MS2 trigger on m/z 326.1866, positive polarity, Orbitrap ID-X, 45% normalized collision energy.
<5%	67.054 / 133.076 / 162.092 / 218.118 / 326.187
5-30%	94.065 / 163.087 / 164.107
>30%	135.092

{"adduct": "[M+H]+", "neutral_mass": "325.1790", "precursor_ion": "C19H24N3O2+", "fragments": "164.107 C10H14NO+, 163.087 C9H11N2O+, 135.092 C8H11N2+", "formula": "C19H23N3O2", "smiles": "COc1ccc2c(c1)CCN(C(=O)C1CCc3nc(C)[nH]c3C1)C2"}
